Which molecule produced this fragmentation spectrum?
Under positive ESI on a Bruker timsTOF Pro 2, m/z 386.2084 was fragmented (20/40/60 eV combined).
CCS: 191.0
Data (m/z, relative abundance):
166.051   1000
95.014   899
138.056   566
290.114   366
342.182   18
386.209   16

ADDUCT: [M+H]+
NEUTRAL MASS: 385.2002
PRECURSOR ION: C21H28N3O4+
FRAGMENTS: 290.114 C14H16N3O4+; 166.051 C8H8NO3+; 138.056 C7H8NO2+; 95.014 C5H3O2+
FORMULA: C21H27N3O4
RDBE: 10
GROUPS: amide, pyridine, furan
SMILES: CC1CCC(Oc2cc(CNC(=O)CN(C)C(=O)c3ccco3)ccn2)CC1
NAME: 2-[1-(furan-2-yl)-N-methylformamido]-N-({2-[(4-methylcyclohexyl)oxy]pyridin-4-yl}methyl)acetamide
